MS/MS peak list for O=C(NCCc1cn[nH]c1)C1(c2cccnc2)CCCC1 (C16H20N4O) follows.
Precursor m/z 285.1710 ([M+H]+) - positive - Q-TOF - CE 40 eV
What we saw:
strong (>30%): 146.0970 [C10H12N+] 119.0734 [C8H9N+]
medium (5-30%): 118.0655 [C8H8N+] 92.0498 [C6H6N+] 95.0608 [C5H7N2+] 285.1722 [C16H21N4O+] 132.0812 [C9H10N+]
weak (<5%): 106.0657 [C7H8N+] 191.1182 [C11H15N2O+] 144.0813 [C10H10N+] 117.0576 [C8H7N+]
